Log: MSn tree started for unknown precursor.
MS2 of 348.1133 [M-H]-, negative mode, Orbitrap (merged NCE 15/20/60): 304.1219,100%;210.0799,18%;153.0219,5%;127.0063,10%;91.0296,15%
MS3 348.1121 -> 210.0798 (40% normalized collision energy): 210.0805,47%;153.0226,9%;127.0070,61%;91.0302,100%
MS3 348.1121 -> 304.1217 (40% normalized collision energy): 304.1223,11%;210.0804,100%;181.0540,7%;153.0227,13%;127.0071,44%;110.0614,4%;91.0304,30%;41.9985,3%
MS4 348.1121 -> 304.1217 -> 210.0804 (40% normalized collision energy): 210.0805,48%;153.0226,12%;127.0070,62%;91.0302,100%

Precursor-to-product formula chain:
C17H19ClN3O3- -(C7H6O3)-> C10H13ClN3-
C17H19ClN3O3- -(CO2)-> C16H19ClN3O- -(C6H6O)-> C10H13ClN3-
{"formula": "C17H20ClN3O3", "smiles": "C(=O)(O)C1(C(=O)N2CCC(Nc3ncccc3Cl)CC2)CC=CC1"}
